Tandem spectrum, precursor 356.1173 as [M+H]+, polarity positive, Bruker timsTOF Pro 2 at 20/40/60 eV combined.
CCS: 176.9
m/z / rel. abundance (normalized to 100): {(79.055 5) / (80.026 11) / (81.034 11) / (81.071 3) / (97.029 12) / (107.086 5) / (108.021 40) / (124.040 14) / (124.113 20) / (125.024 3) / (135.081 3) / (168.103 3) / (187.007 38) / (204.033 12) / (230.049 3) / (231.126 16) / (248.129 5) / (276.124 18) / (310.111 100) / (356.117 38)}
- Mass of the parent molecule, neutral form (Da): 355.1090
- Which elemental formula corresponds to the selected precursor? C16H22NO6S+
- What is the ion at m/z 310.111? C15H20NO4S+
- Annotated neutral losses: CH2O2 (formic acid (or H2O + CO)) to 310.111
- What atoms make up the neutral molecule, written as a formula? C16H21NO6S
- Which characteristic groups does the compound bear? carboxylic acid, amide, pyrrolidine, furan
- Compound: 1-[5-(methanesulfonylmethyl)furan-2-carbonyl]-octahydro-1H-indole-2-carboxylic acid
- Structure, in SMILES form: CS(=O)(=O)Cc1ccc(C(=O)N2C(C(=O)O)CC3CCCCC32)o1
